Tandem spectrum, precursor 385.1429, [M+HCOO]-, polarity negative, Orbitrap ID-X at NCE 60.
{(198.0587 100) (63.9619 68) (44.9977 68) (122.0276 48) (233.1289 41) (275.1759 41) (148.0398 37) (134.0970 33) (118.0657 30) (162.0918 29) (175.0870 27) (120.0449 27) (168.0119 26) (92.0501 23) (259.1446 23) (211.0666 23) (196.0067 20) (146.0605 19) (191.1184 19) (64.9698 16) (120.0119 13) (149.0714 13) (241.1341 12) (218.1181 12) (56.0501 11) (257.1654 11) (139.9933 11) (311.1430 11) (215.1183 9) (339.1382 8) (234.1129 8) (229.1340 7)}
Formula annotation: C16H24N2O4S
Structural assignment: CC(C)NS(=O)(=O)c1ccc(C(=O)N2CCC(C)C(O)C2)cc1
